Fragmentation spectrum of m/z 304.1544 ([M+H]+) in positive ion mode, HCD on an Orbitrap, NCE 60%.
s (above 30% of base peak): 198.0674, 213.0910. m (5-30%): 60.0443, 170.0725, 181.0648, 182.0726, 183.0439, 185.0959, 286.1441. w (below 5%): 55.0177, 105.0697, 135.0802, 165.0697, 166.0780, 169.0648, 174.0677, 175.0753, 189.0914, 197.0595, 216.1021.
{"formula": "C17H21NO4", "smiles": "COc1ccc2c3c1OC1CC(O)C=CC31CC[N+](C)([O-])C2", "name": "Galanthamine N-Oxide", "main_family": "Amaryllidaceae"}
